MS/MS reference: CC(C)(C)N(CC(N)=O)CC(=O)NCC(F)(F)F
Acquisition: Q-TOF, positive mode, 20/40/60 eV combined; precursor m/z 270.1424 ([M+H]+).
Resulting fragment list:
msms = {
    70.030: 3,
    87.055: 16,
    92.032: 4,
    112.036: 7,
    112.039: 6,
    141.065: 2,
    169.059: 100,
    214.073: 6,
    214.081: 37
}
Ion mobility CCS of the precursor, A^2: 156.8
